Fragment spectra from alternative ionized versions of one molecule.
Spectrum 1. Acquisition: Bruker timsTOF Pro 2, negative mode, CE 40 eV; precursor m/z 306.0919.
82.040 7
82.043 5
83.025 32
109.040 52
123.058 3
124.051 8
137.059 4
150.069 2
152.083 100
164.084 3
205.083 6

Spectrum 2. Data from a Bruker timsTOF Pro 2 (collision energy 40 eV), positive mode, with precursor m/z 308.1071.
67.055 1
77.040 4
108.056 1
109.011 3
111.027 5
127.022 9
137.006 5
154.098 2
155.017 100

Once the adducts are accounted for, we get 307.0992 from 306.0919 as [M-H]-; 307.0998 from 308.1071 as [M+H]+.
Formula	C14H17N3O3S
Fragments	from the [M-H]- precursor, 152.083 C7H10N3O-, 124.051 C5H6N3O-, 109.040 C5H5N2O-, 83.025 C3H3N2O-
Smiles	Cc1nc(C2CCN(Cc3cc(C(=O)O)sc3C)C2)no1
